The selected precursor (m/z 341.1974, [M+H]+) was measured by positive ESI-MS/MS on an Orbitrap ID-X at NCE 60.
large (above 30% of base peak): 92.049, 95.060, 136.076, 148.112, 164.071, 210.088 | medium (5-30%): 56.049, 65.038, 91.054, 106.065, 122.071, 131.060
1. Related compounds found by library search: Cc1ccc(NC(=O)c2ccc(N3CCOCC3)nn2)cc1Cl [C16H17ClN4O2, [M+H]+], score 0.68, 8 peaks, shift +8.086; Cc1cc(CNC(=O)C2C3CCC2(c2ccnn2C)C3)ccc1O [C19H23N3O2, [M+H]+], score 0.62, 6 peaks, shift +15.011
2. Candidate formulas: C11H26ClFN8O (-0.3 ppm), C19H24N4O2 (+0.6 ppm), C16H33FO2S2 (-1.4 ppm), C19H32OS2 (+2.0 ppm), C14H27F3N4S (-2.1 ppm); 19 CHNOPSFCl formulas within 5 ppm
3. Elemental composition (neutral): C19H24N4O2
4. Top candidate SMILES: CCCCc1ccc(NC(=O)c2ccc(N3CCOCC3)nn2)cc1
